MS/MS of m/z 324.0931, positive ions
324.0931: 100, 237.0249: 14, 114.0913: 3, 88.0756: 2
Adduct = [M+H]+
Formula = C15H18ClN3OS
Fragments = 237.0249 C11H10ClN2S+, 114.0913 C6H12NO+
Smiles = OCCN1CCN(c2nc(-c3ccc(Cl)cc3)cs2)CC1
Name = 2-{4-[4-(4-chlorophenyl)-1,3-thiazol-2-yl]-1-piperazinyl}ethanol
Instrument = Orbitrap ID-X
Collision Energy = 20% (normalized)
